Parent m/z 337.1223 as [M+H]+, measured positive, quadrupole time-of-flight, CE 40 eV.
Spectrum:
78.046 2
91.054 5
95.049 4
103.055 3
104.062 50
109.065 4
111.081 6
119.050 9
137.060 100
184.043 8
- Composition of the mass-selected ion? C16H21N2O4S+
- Exercise: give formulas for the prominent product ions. 184.043 C8H10NO2S+, 137.060 C8H9O2+, 119.050 C8H7O+, 111.081 C7H11O+, 104.062 C8H8+
- What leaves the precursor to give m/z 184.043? C8H11NO2
- Formula: C16H20N2O4S
- Unsaturation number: 8
- Putative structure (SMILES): Cc1oc(C)c(C(=O)NCc2ccc(CS(N)(=O)=O)cc2)c1C
